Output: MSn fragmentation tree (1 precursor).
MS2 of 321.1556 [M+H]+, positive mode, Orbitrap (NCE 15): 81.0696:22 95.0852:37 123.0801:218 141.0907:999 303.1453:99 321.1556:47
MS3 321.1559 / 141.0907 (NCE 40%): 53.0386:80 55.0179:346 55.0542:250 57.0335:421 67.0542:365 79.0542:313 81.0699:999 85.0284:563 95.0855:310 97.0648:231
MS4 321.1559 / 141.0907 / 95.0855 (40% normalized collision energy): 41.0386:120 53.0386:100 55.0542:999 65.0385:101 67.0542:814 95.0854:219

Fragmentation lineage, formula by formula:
C15H21N4O4+, minus C7H8N4O2 gives C8H13O2+, minus CH2O2 gives C7H11+
formula: C15H20N4O4
smiles: Cn1ncc2c(=O)[nH]c(COC(=O)CCC3CCCCO3)nc21
